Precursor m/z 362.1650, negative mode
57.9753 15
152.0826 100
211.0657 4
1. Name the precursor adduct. [M-H]-
2. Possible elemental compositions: C17H25N5O2S (-1.7 ppm), C14H26FN5O3S (-4.9 ppm), C14H27Cl2N7 (+4.9 ppm); 28 CHNOPSFCl formulas within 5 ppm
3. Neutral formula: C17H25N5O2S
4. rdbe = 8
5. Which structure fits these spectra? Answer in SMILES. O=C(Nc1nncs1)C1CCN(C(=O)NCC2CC3CCC2C3)CC1
6. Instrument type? Orbitrap ID-X
7. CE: NCE 60
